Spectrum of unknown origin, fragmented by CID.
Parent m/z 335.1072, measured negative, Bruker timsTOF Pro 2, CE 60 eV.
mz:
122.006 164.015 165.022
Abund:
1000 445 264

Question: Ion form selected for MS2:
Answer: [M-H]-
Question: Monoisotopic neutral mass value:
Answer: 336.1144
Question: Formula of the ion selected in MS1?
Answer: C16H19N2O4S-
Question: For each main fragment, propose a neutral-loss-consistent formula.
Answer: 122.006 C6H4NS-
Question: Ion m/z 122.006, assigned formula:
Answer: C6H4NS-
Question: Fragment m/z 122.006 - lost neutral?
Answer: C10H15NO4
Question: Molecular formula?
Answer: C16H20N2O4S
Question: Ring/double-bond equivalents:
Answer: 8
Question: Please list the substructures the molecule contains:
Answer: carboxylic acid; amide; lactam; thioether; benzene ring
Question: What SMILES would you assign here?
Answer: CC(C)CN(CCC(=O)O)C(=O)c1ccc2c(c1)NC(=O)CS2
Question: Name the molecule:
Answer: 3-[N-(2-methylpropyl)-1-(3-oxo-3,4-dihydro-2H-1,4-benzothiazin-6-yl)formamido]propanoic acid
